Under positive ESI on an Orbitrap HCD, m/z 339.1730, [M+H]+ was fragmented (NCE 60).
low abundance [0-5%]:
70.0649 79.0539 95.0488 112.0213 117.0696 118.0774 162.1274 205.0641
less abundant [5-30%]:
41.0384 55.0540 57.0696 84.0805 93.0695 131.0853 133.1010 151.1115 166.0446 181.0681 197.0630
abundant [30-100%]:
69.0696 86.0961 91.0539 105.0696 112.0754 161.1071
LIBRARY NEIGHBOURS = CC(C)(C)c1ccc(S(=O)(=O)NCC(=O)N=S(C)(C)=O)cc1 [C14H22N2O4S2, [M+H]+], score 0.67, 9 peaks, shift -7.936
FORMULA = C17H26N2O3S
FRAGMENTS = 112.0754 C6H10NO+; 86.0961 C5H12N+; 69.0696 C5H9+
SMILES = CC(C)(C)c1ccc(S(=O)(=O)NCC(=O)N2CCCCC2)cc1
